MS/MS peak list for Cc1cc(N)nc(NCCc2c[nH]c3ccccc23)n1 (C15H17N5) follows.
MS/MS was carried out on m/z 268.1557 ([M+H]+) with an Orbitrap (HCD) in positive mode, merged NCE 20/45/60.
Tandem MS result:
+ [<5%]: 155.060; 83.060 | ++ [5-30%]: 143.073 [C10H9N+]; 137.082 [C6H9N4+]; 117.070; 108.055 [C5H6N3+] | +++ [>30%]: 268.156 [C15H18N5+]; 144.081 [C10H10N+]; 125.082 [C5H9N4+]
